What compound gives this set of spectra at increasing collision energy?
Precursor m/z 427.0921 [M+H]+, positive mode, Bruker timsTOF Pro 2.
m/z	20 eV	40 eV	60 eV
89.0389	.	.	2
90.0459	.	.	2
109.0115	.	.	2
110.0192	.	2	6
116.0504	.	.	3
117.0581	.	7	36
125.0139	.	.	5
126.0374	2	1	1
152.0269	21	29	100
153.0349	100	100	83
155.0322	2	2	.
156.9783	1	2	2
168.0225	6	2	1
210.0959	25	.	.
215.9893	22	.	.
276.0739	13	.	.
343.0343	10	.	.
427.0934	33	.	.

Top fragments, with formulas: 276.0739 C11H18NO3S2+, 210.0959 C11H16NOS+, 152.0269 C8H7ClN+, 117.0581 C8H7N+. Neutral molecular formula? C19H23ClN2O3S2. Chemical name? N-(2-{5-[(4-chloro-2,3-dihydro-1H-indol-1-yl)sulfonyl]thiophen-2-yl}ethyl)-2,2-dimethylpropanamide. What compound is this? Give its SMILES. CC(C)(C)C(=O)NCCc1ccc(S(=O)(=O)N2CCc3c(Cl)cccc32)s1.
